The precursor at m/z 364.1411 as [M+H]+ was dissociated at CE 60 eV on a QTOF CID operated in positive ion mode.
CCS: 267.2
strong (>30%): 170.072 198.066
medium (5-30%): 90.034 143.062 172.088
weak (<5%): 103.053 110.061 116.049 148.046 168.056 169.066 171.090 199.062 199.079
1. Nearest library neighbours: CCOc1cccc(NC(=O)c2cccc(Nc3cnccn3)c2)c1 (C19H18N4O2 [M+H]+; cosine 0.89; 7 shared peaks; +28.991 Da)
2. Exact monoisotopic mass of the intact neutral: 363.1331
3. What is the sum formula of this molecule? C19H17N5O3
4. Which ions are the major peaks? 198.066 C11H8N3O+; 172.088 C10H10N3+; 170.072 C10H8N3+; 90.034 C6H4N+
5. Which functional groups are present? amide; aniline nitrogen; benzene ring; pyrimidine
6. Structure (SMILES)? NC(=O)COc1cccc(NC(=O)c2ccc(Nc3ncccn3)cc2)c1
